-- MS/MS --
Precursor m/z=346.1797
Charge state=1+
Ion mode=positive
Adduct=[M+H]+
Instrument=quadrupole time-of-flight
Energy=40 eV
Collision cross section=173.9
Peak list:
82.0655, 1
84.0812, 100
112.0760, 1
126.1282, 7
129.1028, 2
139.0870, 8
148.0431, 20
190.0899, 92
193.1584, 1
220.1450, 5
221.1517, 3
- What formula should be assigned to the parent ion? C15H28N3O4S+
- The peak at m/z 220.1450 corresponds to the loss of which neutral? C3H10O3S
- Is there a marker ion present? 84.0812 = tetrahydropyridinium (piperidine type)
- Chemical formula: C15H27N3O4S
- Give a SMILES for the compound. CCCS(=O)(=O)N1CCCCC1C(=O)NCCC1CCC(=O)N1
- Annotated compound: N-[2-(5-oxopyrrolidin-2-yl)ethyl]-1-(propane-1-sulfonyl)piperidine-2-carboxamide
